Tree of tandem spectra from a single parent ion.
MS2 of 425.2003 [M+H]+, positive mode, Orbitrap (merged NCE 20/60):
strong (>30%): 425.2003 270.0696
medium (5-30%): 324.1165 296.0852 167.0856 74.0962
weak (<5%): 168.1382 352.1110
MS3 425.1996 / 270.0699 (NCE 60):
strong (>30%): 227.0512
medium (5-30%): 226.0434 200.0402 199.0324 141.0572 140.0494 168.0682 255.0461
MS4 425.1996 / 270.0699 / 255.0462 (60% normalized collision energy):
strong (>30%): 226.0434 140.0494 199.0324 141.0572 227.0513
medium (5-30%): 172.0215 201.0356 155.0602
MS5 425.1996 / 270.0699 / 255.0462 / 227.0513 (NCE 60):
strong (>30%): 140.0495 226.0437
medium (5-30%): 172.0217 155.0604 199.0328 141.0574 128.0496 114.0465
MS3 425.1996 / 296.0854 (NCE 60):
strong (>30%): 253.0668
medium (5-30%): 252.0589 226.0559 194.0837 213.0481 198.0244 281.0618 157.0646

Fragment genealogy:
C23H29N4O2S+, minus C9H17NO gives C14H12N3OS+, minus CH3 gives C13H9N3OS+, minus CO gives C12H9N3S+
C23H29N4O2S+, minus C7H15NO gives C16H14N3OS+
{"formula": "C23H28N4O2S", "smiles": "CCN(CC)C(=O)C1CCN(c2nc3ccc(-c4cccc(OC)c4)nc3s2)CC1", "name": "N,N-DIETHYL-1-[5-(3-METHOXYPHENYL)-[1,3]THIAZOLO[5,4-B]PYRIDIN-2-YL]PIPERIDINE-4-CARBOXAMIDE"}
